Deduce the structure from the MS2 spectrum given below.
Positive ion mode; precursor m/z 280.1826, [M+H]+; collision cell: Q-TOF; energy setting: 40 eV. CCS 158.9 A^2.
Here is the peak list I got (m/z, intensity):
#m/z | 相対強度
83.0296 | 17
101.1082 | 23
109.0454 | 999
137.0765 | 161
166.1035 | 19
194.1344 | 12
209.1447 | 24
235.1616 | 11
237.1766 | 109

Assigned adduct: [M+H]+. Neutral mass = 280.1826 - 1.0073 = 279.1753 Da.
10 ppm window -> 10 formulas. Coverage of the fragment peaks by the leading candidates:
C15H22FN3O +2.3 ppm, 100%
C8H19F2N9 +7.8 ppm, 19%
C10H25N5O2S +8.7 ppm, 14%
C15H22FN3O explains m/z 237.1766 as C14H22FN2+, a fragment for which C8H19F2N9 has no subformula.
Chosen: C15H22FN3O. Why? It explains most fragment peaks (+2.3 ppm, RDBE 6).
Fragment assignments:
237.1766 C14H22FN2+, loss of isocyanic acid (CHNO)
137.0765 C9H10F+, loss of C6H13N3O
109.0454 C7H6F+, loss of C8H17N3O; fluorobenzyl
Fragment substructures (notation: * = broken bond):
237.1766 *N1CCCN(CC(C)c2ccc(F)cc2)CC1
137.0765 *CC(C)c1ccc(F)cc1
109.0454 *C(*)c1ccc(F)cc1
Formula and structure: C15H22FN3O; CC(CN1CCCN(C(N)=O)CC1)c1ccc(F)cc1
